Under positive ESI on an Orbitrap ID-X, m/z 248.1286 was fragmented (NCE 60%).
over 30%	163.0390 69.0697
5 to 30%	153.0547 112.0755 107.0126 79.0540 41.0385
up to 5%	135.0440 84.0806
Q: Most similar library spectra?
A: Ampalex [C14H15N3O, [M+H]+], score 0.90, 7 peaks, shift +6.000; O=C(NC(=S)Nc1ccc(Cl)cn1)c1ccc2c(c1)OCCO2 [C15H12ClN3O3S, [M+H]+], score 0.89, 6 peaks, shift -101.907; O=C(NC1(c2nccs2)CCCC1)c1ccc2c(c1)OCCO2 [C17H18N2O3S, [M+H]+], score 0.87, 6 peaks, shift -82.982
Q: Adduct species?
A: [M+H]+
Q: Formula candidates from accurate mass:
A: C14H17NO3 (+1.9 ppm), C11H18FNO4 (-2.7 ppm), C12H19F2NS (+2.8 ppm); 4 CHNOPSFCl formulas within 5 ppm
Q: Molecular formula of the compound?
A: C14H17NO3
Q: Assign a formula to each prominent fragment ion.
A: 163.0390 C9H7O3+; 135.0440 C8H7O2+; 112.0755 C6H10NO+; 107.0126 C6H3O2+; 79.0540 C6H7+; 69.0697 C5H9+; 41.0385 C3H5+
Q: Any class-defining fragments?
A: 84.0806 = tetrahydropyridinium (piperidine type)
Q: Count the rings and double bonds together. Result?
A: 7
Q: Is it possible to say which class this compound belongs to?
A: Piperidines / N-acylpiperidines
Q: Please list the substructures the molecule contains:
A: amide, benzene ring, piperidine
Q: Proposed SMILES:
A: O=C(c1ccc2c(c1)OCCO2)N1CCCCC1
